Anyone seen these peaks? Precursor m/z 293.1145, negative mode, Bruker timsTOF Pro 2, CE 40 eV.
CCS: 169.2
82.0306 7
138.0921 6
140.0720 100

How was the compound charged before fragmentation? [M-H]-
State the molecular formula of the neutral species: C14H18N2O5
What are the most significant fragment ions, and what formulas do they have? 140.0720 C7H10NO2-; 138.0921 C8H12NO-; 82.0306 C4H4NO-
Putative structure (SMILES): Cc1cc(COCC(=O)N2C3CCC(C3)C2C(=O)O)no1
